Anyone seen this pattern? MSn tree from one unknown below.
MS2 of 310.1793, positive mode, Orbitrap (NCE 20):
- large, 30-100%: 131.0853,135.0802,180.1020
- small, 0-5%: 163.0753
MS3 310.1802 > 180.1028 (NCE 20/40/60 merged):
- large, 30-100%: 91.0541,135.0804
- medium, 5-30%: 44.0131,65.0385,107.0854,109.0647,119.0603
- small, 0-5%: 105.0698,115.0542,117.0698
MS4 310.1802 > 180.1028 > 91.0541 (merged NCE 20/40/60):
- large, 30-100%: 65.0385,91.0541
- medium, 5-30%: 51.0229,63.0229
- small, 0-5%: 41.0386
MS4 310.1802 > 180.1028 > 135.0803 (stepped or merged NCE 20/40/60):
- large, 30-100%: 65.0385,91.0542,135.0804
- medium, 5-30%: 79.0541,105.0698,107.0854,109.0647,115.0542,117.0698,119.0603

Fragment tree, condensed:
C20H24NO2+ -(C10H10)-> C10H14NO2+ -(C3H7NO2)-> C7H7+
C20H24NO2+ -(C10H10)-> C10H14NO2+ -(CH3NO)-> C9H11O+
Adduct: [M+H]+
Formula: C20H23NO2
Smiles: Cc1cccc(OC(C)C(=O)NC2CCCc3ccccc32)c1
